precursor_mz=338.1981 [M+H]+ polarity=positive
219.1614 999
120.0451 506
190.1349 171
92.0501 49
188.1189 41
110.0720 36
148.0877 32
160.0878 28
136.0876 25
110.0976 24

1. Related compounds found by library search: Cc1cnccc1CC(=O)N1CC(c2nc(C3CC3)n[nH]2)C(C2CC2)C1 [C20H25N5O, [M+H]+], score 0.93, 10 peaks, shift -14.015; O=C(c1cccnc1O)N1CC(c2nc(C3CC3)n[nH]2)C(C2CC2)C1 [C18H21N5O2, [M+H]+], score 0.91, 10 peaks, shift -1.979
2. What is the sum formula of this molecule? C19H23N5O
3. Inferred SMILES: O=C(Cc1ccncc1)N1CC(c2nc(C3CC3)n[nH]2)C(C2CC2)C1
4. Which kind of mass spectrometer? Bruker timsTOF Pro 2
5. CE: stepped 20/40/60 eV
6. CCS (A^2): 194.7
